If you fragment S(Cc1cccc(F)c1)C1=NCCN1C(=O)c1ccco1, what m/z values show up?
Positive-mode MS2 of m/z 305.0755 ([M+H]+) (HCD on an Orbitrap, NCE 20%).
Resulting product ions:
mass,rel_int,ion
305.0758,100,C15H14FN2O2S+
203.0506,43,
169.0433,3,C7H9N2OS+
138.0552,17,C7H8NO2+
129.0118,8,C4H5N2OS+
109.0449,54,C7H6F+
103.0325,3,C3H7N2S+
95.0128,19,C5H3O2+
